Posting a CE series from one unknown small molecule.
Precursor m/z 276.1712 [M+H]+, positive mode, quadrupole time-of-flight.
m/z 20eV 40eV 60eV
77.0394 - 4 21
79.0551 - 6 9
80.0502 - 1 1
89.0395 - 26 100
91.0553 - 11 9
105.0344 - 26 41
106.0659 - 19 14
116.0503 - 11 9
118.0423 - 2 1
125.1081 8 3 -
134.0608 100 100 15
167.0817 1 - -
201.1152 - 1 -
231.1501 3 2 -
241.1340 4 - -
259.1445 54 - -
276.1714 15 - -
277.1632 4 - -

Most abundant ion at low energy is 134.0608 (C8H8NO+); at high energy it is 89.0395 (C7H5+).
FRAGMENTS	259.1445 C15H19N2O2+; 134.0608 C8H8NO+; 116.0503 C8H6N+; 106.0659 C7H8N+; 105.0344 C7H5O+; 91.0553 C7H7+; 89.0395 C7H5+; 77.0394 C6H5+
FORMULA	C15H21N3O2
SMILES	NCc1ccc(C(=O)N2CCCC(CC(N)=O)C2)cc1
